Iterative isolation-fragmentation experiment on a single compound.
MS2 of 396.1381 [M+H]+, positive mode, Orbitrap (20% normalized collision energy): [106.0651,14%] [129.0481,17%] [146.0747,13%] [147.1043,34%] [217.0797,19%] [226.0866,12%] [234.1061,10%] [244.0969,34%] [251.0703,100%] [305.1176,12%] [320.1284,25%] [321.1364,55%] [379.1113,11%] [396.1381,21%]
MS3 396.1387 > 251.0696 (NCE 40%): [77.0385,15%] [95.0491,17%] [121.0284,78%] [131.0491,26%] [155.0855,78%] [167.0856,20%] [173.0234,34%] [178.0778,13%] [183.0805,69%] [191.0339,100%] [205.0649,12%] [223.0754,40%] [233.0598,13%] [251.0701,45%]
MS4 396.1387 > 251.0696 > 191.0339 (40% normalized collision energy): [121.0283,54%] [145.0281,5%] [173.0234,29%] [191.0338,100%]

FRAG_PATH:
C21H22N3O3S+ -(C5H11N3S)-> C16H11O3+
- What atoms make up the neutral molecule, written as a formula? C21H21N3O3S
- Substance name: 3-{3-[(aminocarbothioyl)hydrazono]-1-phenylpentyl}-4-hydroxy-2H-chromen-2-one
- What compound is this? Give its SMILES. c1cccc(C(CC(CC)=NNC(N)=S)c2c(O)c3ccccc3oc2=O)c1
